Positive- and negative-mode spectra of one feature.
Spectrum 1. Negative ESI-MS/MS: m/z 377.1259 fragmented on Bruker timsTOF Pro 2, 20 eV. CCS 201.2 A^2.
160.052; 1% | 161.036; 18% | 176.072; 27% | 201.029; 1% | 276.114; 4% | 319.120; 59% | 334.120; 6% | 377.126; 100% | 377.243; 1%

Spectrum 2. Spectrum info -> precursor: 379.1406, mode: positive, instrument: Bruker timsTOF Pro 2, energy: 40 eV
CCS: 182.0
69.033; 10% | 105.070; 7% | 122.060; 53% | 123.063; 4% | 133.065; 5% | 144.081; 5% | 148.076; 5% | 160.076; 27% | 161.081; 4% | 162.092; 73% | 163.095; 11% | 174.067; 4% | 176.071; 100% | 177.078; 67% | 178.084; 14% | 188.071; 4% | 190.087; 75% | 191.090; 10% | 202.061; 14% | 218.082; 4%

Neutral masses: 378.1332 from 377.1259 as [M-H]-, 378.1333 from 379.1406 as [M+H]+.
- Provide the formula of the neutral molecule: C20H18N4O4
- Key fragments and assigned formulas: from the [M-H]- precursor, 334.120 C19H16N3O3-; 319.120 C18H15N4O2-; 176.072 C10H10NO2-; 161.036 C8H5N2O2-
- Output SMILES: O=C(COc1ccc(N2CCCC2=O)cc1)Nc1cccc(-c2nnco2)c1
